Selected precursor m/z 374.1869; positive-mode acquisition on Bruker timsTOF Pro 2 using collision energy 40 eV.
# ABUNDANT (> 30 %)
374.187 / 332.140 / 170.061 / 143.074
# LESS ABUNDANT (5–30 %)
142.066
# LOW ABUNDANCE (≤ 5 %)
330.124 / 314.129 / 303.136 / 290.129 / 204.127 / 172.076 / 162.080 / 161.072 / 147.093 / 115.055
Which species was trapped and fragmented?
[M+H]+
MolecularFormula:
C23H23N3O2
Predicted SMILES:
CCCN1C(=O)CCc2cc(NC(=O)c3ccc4nc(C)ccc4c3)ccc21
